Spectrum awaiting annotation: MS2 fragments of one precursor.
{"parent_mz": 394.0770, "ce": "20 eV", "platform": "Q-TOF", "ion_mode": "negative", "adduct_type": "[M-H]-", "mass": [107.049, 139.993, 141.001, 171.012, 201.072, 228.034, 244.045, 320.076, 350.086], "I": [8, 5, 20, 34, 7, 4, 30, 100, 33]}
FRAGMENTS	350.086 C17H17FNO4S-; 320.076 C16H15FNO3S-; 244.045 C10H11FNO3S-; 171.012 C7H7O3S-; 141.001 C6H5O2S-
NEUTRAL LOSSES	CO2 (carbon dioxide) to 350.086
FORMULA	C18H18FNO6S
SMILES	O=S(=O)(c1ccc(OC)c(C(=O)O)c1)N1CCOCC1c1cccc(F)c1
